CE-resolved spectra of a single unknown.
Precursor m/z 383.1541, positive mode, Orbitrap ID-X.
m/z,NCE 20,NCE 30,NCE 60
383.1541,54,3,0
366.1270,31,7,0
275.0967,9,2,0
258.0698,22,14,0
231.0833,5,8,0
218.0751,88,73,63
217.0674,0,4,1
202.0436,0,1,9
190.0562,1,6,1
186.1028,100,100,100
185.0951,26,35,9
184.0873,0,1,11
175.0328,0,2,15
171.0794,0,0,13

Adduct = [M+H]+
Formula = C20H22N4O2S
Name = A2ti-1
Smiles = CCc1ccccc1-n1c(COc2ccccc2C)nnc1SCC(N)=O
